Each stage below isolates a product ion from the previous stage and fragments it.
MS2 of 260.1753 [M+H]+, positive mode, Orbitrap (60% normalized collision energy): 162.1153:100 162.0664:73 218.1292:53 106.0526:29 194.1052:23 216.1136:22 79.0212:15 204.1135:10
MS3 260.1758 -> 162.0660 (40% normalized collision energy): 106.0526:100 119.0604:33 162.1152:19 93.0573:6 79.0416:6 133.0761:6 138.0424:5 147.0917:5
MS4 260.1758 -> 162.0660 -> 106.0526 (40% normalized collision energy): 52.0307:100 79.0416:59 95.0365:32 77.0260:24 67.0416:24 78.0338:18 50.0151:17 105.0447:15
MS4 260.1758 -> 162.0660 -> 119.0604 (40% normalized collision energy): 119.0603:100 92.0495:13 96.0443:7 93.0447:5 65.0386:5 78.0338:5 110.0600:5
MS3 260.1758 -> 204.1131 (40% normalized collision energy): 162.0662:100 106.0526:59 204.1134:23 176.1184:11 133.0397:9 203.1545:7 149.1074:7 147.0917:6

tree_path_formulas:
C15H22N3O+ -(C7H14)-> C8H8N3O+ -(C2H2NO)-> C6H6N2+
C15H22N3O+ -(C7H14)-> C8H8N3O+ -(CHNO)-> C7H7N2+
C15H22N3O+ -(C4H8)-> C11H14N3O+
FORMULA: C15H21N3O
SMILES: n1ccc(C(=O)N2CC(C)C2)cc1N1CCC(C)C1
